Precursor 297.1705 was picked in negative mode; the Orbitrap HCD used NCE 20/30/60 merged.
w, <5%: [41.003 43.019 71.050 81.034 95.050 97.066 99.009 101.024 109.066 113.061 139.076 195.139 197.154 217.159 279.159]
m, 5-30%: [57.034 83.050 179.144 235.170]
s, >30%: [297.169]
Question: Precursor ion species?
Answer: [M-H]-
Question: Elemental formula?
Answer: C16H26O5
Question: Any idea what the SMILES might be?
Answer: CC(O)CCCC=CC1CC(O)CC1C(O)C=CC(=O)O
Question: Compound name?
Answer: 4-Epi-7-epi-brefeldin A seco-acid
